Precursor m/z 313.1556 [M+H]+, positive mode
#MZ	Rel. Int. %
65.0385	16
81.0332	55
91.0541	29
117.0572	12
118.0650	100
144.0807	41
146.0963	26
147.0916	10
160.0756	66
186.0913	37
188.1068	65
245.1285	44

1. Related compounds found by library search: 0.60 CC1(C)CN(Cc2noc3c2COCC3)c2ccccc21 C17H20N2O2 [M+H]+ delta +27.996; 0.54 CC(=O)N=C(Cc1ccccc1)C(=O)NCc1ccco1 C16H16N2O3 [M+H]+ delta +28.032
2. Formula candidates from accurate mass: C11H26ClN4O2P (+0.4 ppm), C18H20N2O3 (+3.0 ppm), C8H18F2N8O3 (+4.3 ppm), C9H25N6O2PS (-4.5 ppm); 18 CHNOPSFCl formulas within 5 ppm
3. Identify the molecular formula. C18H20N2O3
4. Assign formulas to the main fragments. 245.1285 C14H17N2O2+; 188.1068 C12H14NO+; 160.0756 C10H10NO+; 118.0650 C8H8N+; 81.0332 C5H5O+
5. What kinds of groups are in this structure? amide, benzene ring, furan
6. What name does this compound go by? 1-(4-ACETAMIDOPHENYL)-N-[(FURAN-2-YL)METHYL]CYCLOBUTANE-1-CARBOXAMIDE
7. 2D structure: c1(NC(C)=O)ccc(C2(C(=O)NCc3ccco3)CCC2)cc1
8. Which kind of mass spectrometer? Orbitrap ID-X, MSn scans merged into one pseudo-MS2
9. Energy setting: merged NCE 15/20/40/60
